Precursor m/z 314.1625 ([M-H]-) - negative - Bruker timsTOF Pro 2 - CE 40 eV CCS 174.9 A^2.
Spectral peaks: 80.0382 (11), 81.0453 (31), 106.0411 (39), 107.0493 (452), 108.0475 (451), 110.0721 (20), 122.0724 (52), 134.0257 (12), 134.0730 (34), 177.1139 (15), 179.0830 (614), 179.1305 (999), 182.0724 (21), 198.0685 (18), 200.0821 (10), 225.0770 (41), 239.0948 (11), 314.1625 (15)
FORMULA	C16H21N5O2
SMILES	C1(c2ncc[nH]2)CN(C(=O)c2ccc(C)[nH]c2=O)CCN1CC
NAME	3-[4-ethyl-3-(1H-imidazol-2-yl)piperazine-1-carbonyl]-6-methyl-1,2-dihydropyridin-2-one
